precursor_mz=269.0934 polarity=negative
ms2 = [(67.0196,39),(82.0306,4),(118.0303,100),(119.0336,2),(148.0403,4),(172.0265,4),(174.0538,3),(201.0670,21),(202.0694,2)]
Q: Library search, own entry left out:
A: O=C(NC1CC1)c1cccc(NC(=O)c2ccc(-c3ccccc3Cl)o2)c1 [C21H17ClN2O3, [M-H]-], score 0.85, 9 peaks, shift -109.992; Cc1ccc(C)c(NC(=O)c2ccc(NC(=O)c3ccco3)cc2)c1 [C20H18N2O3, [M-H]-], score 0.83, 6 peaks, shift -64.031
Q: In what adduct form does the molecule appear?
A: [M-H]-
Q: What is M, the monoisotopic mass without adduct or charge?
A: 270.1004
Q: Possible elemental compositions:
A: C15H14N2O3 (+0.9 ppm), C8H20ClN4O2P (-2.1 ppm), C9H15N6O2P (+4.7 ppm), C9H19ClN2O5 (+9.0 ppm), C8H19N2O6P (+9.6 ppm); 29 CHNOPSFCl formulas within 10 ppm
Q: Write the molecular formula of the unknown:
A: C15H14N2O3
Q: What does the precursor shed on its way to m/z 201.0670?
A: C4H4O
Q: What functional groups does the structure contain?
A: amide; benzene ring; furan
Q: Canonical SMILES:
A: O=C(NC1CC1)c1ccc(NC(=O)c2ccco2)cc1
Q: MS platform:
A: Bruker timsTOF Pro 2
Q: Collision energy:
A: 40 eV
Q: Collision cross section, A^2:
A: 168.9
